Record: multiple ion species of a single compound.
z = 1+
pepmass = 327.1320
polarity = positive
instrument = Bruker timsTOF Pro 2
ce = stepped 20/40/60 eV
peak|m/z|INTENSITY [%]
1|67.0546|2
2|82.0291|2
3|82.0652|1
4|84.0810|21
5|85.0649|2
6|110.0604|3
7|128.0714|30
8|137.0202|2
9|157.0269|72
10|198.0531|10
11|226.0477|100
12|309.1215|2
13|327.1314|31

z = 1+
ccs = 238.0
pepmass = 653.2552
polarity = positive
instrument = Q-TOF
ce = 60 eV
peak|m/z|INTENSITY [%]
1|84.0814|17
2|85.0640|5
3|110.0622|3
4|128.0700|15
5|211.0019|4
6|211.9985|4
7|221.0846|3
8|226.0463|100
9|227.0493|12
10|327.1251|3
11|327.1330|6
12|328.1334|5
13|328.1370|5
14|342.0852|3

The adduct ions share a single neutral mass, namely 326.1247 from 327.1320 as [M+H]+, 326.1240 from 653.2552 as [2M+H]+.
1. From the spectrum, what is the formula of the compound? C16H17F3N2O2
2. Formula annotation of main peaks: from the [M+H]+ precursor, 226.0477 C11H7F3NO+; 198.0531 C10H7F3N+; 128.0714 C6H10NO2+; 110.0604 C6H8NO+; 84.0810 C5H10N+
3. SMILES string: Cn1c(C(=O)N2CCCC(O)C2)cc2cc(C(F)(F)F)ccc21
